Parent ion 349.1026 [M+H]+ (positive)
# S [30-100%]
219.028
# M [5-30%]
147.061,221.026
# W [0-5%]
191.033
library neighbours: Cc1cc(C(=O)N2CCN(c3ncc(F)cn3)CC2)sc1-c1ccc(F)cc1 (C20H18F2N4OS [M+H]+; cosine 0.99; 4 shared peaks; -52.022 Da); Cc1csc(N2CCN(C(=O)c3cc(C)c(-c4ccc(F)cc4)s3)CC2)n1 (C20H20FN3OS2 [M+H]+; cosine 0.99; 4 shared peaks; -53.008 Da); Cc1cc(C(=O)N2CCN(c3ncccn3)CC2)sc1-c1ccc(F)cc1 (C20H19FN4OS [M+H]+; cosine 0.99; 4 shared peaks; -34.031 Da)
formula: C17H17FN2O3S
rdbe: 10
groups: amide, benzene ring, morpholine, thiophene, aryl fluoride
smiles: Cc1cc(C(=O)N2CCOC(C(N)=O)C2)sc1-c1ccc(F)cc1
instrument: Bruker timsTOF Pro 2
collision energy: 40 eV
ccs: 181.4
